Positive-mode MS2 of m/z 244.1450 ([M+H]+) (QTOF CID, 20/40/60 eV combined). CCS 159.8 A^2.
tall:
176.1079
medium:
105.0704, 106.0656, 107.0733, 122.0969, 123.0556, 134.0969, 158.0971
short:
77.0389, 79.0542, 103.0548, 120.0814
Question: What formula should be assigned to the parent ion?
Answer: C14H18N3O+
Question: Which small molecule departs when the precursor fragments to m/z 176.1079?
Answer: C3H4N2
Question: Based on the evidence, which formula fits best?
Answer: C14H17N3O
Question: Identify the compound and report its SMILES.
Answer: Cc1ccc(NC(=O)CCn2cccn2)cc1C
